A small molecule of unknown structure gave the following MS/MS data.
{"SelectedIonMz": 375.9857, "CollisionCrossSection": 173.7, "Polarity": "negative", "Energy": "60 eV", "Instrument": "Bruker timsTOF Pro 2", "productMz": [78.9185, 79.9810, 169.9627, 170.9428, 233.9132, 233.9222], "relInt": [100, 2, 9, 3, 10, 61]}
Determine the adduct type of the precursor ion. [M-H]-. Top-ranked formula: C13H16BrNO5S. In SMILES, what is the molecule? O=C(O)C1(CNS(=O)(=O)c2ccc(Br)cc2)CCOCC1.
